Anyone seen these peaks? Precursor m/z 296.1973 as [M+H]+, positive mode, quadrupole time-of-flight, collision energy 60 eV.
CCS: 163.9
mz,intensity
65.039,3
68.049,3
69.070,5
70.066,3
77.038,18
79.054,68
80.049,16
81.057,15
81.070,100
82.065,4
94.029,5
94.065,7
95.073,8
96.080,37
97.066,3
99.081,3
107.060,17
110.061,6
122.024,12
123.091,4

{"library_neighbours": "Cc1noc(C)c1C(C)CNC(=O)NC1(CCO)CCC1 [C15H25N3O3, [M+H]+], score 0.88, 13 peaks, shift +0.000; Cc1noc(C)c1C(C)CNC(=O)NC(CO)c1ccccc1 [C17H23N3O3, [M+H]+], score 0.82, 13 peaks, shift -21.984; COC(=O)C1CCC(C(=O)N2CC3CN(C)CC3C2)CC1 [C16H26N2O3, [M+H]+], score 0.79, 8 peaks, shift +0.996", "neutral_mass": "295.1896", "formula": "C15H25N3O3", "smiles": "Cc1noc(C)c1C(C)CNC(=O)NC1CCCOCC1", "name": "3-[2-(3,5-dimethyl-1,2-oxazol-4-yl)propyl]-1-(oxepan-4-yl)urea"}
